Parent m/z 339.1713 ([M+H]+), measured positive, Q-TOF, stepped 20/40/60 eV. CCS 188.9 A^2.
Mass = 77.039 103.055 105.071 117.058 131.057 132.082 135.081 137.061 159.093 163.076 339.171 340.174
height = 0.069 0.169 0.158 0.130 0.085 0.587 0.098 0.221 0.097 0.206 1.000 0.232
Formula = C20H22N2O3
Groups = amide; methoxy; benzene ring; pyridine
Smiles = COc1cccc2c1OCC(NC(=O)c1ccc3c(n1)CCCC3)C2
